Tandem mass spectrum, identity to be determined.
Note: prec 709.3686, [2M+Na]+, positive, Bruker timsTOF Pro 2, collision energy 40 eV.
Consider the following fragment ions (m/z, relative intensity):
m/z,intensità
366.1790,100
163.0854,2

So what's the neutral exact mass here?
343.1896
Precursor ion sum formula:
C38H50N6NaO6+
Q: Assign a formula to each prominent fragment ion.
366.1790 C19H25N3NaO3+
How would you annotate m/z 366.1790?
C19H25N3NaO3+
Composition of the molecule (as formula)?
C19H25N3O3
Unsaturation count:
9
Groups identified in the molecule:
lactam; methoxy; urea; benzene ring
Identify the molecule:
rac-N-{[(1R,2R)-2-(3-methoxyphenyl)cyclopropyl]methyl}-3-(2-oxopyrrolidin-1-yl)azetidine-1-carboxamide
Structure, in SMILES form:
C1(=O)CCCN1C1CN(C(=O)NCC2CC2c2cccc(OC)c2)C1
